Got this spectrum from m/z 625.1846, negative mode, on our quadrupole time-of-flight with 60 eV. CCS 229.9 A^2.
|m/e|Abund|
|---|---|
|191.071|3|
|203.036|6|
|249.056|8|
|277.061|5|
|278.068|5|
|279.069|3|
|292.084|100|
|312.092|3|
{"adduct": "[2M-H]-", "formula": "C15H12FN5O2", "fragments": "292.084 C15H10N5O2-; 278.068 C14H8N5O2-", "groups": "amide, methoxy, benzene ring, pyridine, aryl fluoride", "smiles": "COc1ncccc1C(=O)Nc1cc(-c2nc[nH]n2)ccc1F"}
